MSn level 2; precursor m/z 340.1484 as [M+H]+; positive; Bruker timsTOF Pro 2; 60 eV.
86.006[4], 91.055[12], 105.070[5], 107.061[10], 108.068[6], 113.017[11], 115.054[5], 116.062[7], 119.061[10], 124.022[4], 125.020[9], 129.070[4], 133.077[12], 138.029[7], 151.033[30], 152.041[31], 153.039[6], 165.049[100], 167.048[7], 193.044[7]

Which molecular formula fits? C19H21N3OS. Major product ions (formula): 193.044 C9H9N2OS+; 165.049 C8H9N2S+; 152.041 C7H8N2S+; 151.033 C7H7N2S+; 116.062 C9H8+; 115.054 C9H7+; 105.070 C8H9+; 91.055 C7H7+. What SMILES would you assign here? Cc1cn2c(CCC(=O)NC3CC3c3ccccc3C)csc2n1.
